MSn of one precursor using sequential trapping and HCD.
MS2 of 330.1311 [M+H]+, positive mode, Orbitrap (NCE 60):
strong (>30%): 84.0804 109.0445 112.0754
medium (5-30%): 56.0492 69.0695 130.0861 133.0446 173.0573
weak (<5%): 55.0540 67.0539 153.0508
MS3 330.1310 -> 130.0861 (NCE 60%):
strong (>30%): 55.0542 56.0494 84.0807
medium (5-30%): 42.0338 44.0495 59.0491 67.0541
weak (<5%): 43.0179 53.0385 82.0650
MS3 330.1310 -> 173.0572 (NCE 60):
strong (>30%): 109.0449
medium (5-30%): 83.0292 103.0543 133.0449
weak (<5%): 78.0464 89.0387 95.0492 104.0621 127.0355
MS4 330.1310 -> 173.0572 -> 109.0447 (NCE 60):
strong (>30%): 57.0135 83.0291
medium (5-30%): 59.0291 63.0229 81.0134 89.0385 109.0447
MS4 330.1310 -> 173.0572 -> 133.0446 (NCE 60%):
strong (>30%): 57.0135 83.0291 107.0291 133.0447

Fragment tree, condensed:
C16H19F3NO3+ -(C10H7F3O)-> C6H12NO2+
C16H19F3NO3+ -(C7H11NO3)-> C9H8F3+ -(F2H2)-> C9H6F+
1. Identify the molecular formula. C16H18F3NO3
2. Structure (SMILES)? O=C(O)C1CCCN(C(=O)CC(c2ccccc2)C(F)(F)F)C1
